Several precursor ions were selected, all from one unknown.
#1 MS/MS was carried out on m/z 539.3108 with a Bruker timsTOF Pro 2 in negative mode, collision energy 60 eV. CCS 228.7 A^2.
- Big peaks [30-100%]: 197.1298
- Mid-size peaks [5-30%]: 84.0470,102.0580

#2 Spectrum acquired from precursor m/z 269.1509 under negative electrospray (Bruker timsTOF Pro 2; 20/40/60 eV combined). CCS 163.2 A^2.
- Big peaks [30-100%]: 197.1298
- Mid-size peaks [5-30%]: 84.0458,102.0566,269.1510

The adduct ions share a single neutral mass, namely 270.1590 from 539.3108 as [2M-H]-, 270.1582 from 269.1509 as [M-H]-.
What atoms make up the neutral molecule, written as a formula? C13H22N2O4. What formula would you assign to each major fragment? from the [M-H]- precursor, 197.1298 C10H17N2O2-, 102.0566 C4H8NO2-, 84.0458 C4H6NO-. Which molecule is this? 3-[N,3-dimethyl-2-(2-oxopyrrolidin-1-yl)butanamido]propanoic acid. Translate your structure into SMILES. CC(C)C(C(=O)N(C)CCC(=O)O)N1CCCC1=O.
